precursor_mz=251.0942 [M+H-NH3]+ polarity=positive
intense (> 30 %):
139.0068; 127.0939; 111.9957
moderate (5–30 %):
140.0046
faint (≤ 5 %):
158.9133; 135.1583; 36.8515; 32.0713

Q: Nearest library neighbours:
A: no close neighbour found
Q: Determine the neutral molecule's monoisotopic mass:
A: 267.1138
Q: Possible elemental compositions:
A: C11H14FN5O2 (+1.2 ppm), C13H18ClN3O (-1.4 ppm), C10H21NO5S (-2.1 ppm), C14H21NS2 (+7.2 ppm); 15 CHNOPSFCl formulas within 10 ppm
Q: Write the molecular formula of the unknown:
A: C13H18ClN3O
Q: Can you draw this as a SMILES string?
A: NCC(NC(=O)c1ccc(Cl)cn1)C1CCCC1
Q: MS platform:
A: Bruker timsTOF Pro 2
Q: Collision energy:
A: 40 eV
Q: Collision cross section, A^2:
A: 155.7
